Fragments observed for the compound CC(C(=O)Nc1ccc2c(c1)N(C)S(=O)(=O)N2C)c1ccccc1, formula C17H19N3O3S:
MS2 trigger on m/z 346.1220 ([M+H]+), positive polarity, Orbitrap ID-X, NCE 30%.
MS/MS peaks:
Less abundant: 267.1363 [C16H17N3O+] | Abundant: 105.0695 [C8H9+], 107.0600, 121.0756 [C7H9N2+], 150.1022 [C8H12N3+], 214.0645 [C8H12N3O2S+], 282.1606, 346.1221 [C17H20N3O3S+]
